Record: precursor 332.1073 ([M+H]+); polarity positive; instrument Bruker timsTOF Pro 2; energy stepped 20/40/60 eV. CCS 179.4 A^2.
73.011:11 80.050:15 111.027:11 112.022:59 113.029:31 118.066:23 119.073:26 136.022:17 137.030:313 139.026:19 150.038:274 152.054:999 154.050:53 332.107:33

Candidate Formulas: C11H20F2NO6P (+1.2 ppm), C16H17N3O3S (+2.9 ppm), C12H21F3NO2PS (+5.3 ppm), C17H18NO4P (+8.1 ppm), C10H22NO9P (-9.6 ppm); 66 CHNOPSFCl formulas within 10 ppm
Formula: C16H17N3O3S
Precursor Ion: C16H18N3O3S+
Smiles: Cc1csc(C(NC(=O)c2ccc(C(=O)O)c(C)n2)C2CC2)n1
